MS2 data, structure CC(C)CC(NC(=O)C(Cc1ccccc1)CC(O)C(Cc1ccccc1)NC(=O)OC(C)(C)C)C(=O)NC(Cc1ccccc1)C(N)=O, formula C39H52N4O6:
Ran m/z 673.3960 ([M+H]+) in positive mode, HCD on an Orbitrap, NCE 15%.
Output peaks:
278.1873,100 [C15H24N3O2+]  261.1604,34 [C15H21N2O2+]  573.3455,20 [C34H45N4O4+]  453.2400,14 [C26H33N2O5+]  409.2501,11 [C25H33N2O3+]  233.1656,9 [C14H21N2O+]  435.2296,9 [C26H31N2O4+]  296.1660,9 [C19H22NO2+]  555.3355,6  165.1025,5 [C9H13N2O+]  407.2347,5 [C25H31N2O3+]  278.1558,4 [C19H20NO+]  86.0963,3 [C5H12N+]
